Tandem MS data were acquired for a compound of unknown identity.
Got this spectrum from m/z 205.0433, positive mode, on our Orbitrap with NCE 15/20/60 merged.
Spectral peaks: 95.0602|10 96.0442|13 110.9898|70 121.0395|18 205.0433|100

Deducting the [M+H]+ adduct from the precursor gives 205.0433 - 1.0073 = 204.0360 Da.
Within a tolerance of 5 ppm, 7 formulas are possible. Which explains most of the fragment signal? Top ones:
C4H7F3N2O4 +1.1 ppm, 0%
C5H11F2O4P -1.4 ppm, 0%
C10H8N2OS +1.4 ppm, 100%
C6H11ClF2O3 -2.2 ppm, 0%
C7H9FN2O2S -4.2 ppm, 100%
Result: C10H8N2OS (+1.4 ppm, RDBE 8). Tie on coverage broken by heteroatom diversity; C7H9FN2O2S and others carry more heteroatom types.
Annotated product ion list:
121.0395 C6H5N2O+, loss of C4H4S
110.9898 C5H3OS+, loss of C5H6N2
95.0602 C5H7N2+, loss of C5H2OS
Explained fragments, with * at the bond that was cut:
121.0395 *C(=O)Nc1cccnc1
110.9898 *C(=O)c1cccs1
95.0602 *Nc1cccnc1
Annotation: O=C(Nc1cccnc1)c1cccs1, C10H8N2OS
So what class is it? Thiophene carboxylic acids and derivatives
